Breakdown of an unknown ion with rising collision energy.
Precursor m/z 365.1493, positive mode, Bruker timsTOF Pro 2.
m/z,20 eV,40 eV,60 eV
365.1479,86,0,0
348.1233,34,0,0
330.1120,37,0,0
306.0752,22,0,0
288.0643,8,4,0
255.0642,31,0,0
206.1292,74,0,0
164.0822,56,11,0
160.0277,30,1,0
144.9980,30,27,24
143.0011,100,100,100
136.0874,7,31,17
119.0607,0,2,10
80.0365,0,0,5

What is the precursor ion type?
[M+H]+
Major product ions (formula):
348.1233 C16H19ClN5O2+, 330.1120 C16H17ClN5O+, 306.0752 C13H13ClN5O2+, 255.0642 C10H12ClN4O2+, 206.1292 C11H16N3O+, 164.0822 C8H10N3O+, 160.0277 C5H7ClN3O+, 143.0011 C5H4ClN2O+
What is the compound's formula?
C16H21ClN6O2
2D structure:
CC(C)n1nccc1C1NC(=O)CCC1NC(=O)c1nn(C)cc1Cl
